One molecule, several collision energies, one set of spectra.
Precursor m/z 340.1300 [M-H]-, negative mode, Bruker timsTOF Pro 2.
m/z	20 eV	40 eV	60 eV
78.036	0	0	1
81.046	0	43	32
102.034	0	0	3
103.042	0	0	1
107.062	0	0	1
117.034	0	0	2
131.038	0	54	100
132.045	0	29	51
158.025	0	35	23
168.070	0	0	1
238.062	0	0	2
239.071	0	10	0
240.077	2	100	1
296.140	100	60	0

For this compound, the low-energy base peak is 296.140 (C17H18N3O2-) and the high-energy base peak is 131.038 (C8H5NO-).
Give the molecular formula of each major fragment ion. 296.140 C17H18N3O2-; 240.077 C13H10N3O2-; 158.025 C9H4NO2-; 132.045 C8H6NO-; 131.038 C8H5NO-; 81.046 C4H5N2-
Which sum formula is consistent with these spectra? C18H19N3O4
SMILES: Cc1c(C(=O)Nc2ccc3oc(C(=O)O)cc3c2)cnn1C(C)(C)C
